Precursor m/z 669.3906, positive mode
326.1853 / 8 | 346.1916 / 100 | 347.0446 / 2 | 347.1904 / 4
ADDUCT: [2M+Na]+
FORMULA: C17H26FN3O2
PRECURSOR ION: C34H52F2N6NaO4+
INSTRUMENT: Bruker timsTOF Pro 2
COLLISION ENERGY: 40 eV
CCS: 260.0
